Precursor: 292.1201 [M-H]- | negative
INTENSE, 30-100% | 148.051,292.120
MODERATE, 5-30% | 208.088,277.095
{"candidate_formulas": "C8H16F5N5O (-0.4 ppm), C16H15N5O (-1.0 ppm), C13H24FNOS2 (-3.3 ppm), C13H16FN5O2 (-4.9 ppm); 12 CHNOPSFCl formulas within 5 ppm", "formula": "C16H15N5O", "smiles": "c1c(C)ccc2ncnc(N3Cc4nc(C)[nH]c(=O)c4C3)c12", "instrument": "Orbitrap ID-X, MSn scans merged into one pseudo-MS2", "collision_energy": "merged NCE 20/40/45/60"}
